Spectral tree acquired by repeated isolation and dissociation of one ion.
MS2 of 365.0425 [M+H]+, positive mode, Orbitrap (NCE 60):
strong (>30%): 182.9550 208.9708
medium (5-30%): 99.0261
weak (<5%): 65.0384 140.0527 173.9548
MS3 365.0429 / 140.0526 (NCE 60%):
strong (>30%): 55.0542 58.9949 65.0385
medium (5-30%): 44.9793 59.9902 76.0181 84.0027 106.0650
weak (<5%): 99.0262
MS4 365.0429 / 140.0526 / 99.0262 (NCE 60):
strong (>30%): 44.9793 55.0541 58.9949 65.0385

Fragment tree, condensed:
C15H18BrN4S+, minus C8H8BrN3 gives C7H10NS+, minus C2H3N gives C5H7S+
Q: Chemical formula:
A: C15H17BrN4S
Q: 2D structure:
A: Cc1nc(C)c(CCNCc2cn3ccc(Br)cc3n2)s1
